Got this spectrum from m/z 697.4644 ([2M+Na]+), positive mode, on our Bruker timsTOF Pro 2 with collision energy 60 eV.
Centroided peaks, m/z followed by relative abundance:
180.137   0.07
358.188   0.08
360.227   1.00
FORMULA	C18H31N3O3
FRAGMENTS	360.227 C18H31N3NaO3+, 180.137 C9H19NNaO+
SMILES	Cc1noc(C)c1C(C)CNC(=O)NCC(C)(O)C1CCCCC1
